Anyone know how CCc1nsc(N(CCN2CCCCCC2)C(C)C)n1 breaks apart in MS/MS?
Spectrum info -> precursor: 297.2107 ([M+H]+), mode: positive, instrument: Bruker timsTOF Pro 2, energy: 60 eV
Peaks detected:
71.990 (94), 74.007 (176), 83.085 (28), 101.017 (218), 102.025 (210), 126.128 (234), 156.060 (999), 165.070 (32)
